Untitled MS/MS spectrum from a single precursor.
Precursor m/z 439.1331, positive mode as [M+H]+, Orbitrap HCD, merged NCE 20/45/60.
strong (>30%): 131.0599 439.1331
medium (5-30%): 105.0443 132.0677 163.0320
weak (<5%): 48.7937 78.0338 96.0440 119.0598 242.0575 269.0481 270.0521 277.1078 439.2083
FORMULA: C24H18N6OS
GROUPS: methoxy; thioether; benzene ring; pyridine; imidazole; pyrimidine
SMILES: COc1ccc(-c2nc3ccccc3c3nnc(SCc4cn5ccccc5n4)n23)cc1
NAME: 3-[({IMIDAZO[1,2-A]PYRIDIN-2-YL}METHYL)SULFANYL]-5-(4-METHOXYPHENYL)-[1,2,4]TRIAZOLO[4,3-C]QUINAZOLINE
